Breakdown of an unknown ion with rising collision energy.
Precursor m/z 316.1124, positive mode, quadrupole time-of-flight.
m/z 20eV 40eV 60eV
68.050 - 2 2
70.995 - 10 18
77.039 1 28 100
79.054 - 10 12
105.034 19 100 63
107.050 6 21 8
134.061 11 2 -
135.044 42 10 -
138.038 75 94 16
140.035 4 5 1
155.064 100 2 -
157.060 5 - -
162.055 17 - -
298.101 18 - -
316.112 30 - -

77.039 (C6H5+) becomes the base peak at high energy, while 155.064 (C7H11N2S+) holds that role at low energy.
ADDUCT	[M+H]+
FORMULA	C16H17N3O2S
SMILES	O=C(CNC(=O)c1ccccc1)NCc1csc(C2CC2)n1
